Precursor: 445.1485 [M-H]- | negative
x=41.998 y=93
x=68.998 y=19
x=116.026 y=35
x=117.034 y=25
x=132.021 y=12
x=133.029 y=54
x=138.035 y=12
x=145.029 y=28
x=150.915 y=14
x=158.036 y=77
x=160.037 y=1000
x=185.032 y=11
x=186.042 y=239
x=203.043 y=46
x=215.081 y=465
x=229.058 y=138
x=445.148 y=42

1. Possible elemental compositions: C22H21F3N4O3 (-1.8 ppm), C11H23F5N6O7 (+2.1 ppm), C28H27FS2 (+4.4 ppm); 126 CHNOPSFCl formulas within 5 ppm
2. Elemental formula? C22H21F3N4O3
3. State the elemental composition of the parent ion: C22H20F3N4O3-
4. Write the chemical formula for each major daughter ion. 41.998 CNO-
5. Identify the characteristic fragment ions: 41.998 = cyanate
6. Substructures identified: urea; benzene ring; trifluoromethyl
7. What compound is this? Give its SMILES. CCOc1ccc(-c2ccc(=O)n(CCNC(=O)Nc3ccc(C(F)(F)F)cc3)n2)cc1
8. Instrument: Orbitrap ID-X
9. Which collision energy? stepped or merged NCE 20/30/60
